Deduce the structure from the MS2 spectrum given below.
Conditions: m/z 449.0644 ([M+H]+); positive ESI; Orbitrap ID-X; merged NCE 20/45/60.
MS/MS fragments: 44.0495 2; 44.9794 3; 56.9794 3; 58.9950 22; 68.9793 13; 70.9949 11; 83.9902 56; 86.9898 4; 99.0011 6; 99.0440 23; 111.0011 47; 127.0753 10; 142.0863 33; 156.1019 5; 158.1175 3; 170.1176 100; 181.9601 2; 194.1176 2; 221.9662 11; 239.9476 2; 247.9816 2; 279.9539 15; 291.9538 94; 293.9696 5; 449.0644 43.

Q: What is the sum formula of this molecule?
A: C19H21BrN4O2S
Q: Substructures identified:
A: ester, tertiary amine, benzene ring, piperidine, thiazole, aryl bromide
Q: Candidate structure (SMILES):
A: c1c(CN2CCCC(C(=O)OCC)C2)sc2nnc(-c3ccc(Br)cc3)n12
